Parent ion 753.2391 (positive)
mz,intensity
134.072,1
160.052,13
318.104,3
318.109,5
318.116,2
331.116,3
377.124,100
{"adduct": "[2M+H]+", "formula": "C20H16N4O4", "fragments": "377.124 C20H17N4O4+, 160.052 C8H6N3O+", "rdbe": "15", "smiles": "Cn1nnc2cc(C(=O)Nc3ccc(OCC(=O)O)c4ccccc34)ccc21", "instrument": "Bruker timsTOF Pro 2", "collision_energy": "stepped 20/40/60 eV", "ccs": "259.2"}
